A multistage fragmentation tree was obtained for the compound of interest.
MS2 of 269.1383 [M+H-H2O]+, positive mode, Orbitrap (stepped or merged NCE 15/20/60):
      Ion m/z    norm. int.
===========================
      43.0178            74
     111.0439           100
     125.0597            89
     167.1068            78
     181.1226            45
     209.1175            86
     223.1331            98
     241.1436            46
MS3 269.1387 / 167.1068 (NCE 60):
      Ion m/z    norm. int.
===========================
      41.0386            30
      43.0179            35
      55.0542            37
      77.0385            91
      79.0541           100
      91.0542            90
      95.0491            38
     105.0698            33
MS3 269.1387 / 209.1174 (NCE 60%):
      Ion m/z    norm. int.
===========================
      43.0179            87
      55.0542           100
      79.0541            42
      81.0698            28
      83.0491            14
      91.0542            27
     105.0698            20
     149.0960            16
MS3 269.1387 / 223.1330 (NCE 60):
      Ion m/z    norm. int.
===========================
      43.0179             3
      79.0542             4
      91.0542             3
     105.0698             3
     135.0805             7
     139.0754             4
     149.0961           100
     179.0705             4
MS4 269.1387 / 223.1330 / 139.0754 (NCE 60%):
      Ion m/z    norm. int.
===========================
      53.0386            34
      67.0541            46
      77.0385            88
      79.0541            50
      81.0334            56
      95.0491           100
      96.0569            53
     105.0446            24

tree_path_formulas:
C14H21O5+, minus C4H6O3 gives C10H15O2+
C14H21O5+, minus C2H4O2 gives C12H17O3+
C14H21O5+, minus CH2O2 gives C13H19O3+, minus C5H8O gives C8H11O2+
- Write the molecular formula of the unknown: C14H22O6
- Identify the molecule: methyl 2-ethyl-4-[(3R,4R,5S)-5-hydroxy-4,5-dimethyl-2-oxooxolan-3-yl]-2-methyl-3-oxobutanoate
- Give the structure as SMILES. CCC(C)(C(=O)CC1C(=O)OC(C)(O)C1C)C(=O)OC
